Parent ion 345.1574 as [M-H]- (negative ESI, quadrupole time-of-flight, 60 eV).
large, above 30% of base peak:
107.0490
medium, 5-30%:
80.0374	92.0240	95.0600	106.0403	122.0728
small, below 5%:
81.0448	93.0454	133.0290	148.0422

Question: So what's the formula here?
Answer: C17H22N4O4
Question: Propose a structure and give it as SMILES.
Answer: C(C)N(Cc1ccoc1)C(=O)C1CCC(C(=O)O)N1c1cnn(C)c1
